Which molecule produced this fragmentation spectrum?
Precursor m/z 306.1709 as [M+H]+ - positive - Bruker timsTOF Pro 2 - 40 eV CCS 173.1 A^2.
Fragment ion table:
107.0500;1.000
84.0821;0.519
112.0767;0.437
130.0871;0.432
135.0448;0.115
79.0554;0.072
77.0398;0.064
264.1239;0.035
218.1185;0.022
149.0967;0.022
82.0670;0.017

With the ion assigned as [M+H]+, the free molecule has mass 306.1709 - 1.0073 = 305.1636.
Tolerance 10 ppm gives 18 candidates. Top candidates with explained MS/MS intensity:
C10H23N7O2S +0.8 ppm, 95%
C17H23NO4 +3.0 ppm, 99%
C11H24N5O3P +6.4 ppm, 95%
The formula C17H23NO4 best accounts for the observed fragments, at +3.0 ppm and RDBE 7.
Breaking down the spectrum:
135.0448 C8H7O2+, loss of C9H17NO2
130.0871 C6H12NO2+, loss of C11H12O2
112.0767 C6H10NO+, loss of C11H14O3
107.0500 C7H7O+, loss of C10H17NO3
84.0821 C5H10N+, loss of C12H14O4
Matched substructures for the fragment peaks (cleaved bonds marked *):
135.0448 *Oc1ccccc1CC(*)=O
130.0871 *N1CCC(C)(C(=O)O)C1
107.0500 *Cc1ccccc1O*
84.0821 *N1CCC(*)(C)C1
Thus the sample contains 3-methyl-1-{2-[2-(propan-2-yloxy)phenyl]acetyl}pyrrolidine-3-carboxylic acid (C17H23NO4), drawn as O=C(O)C1(C)CCN(C(=O)Cc2ccccc2OC(C)C)C1.
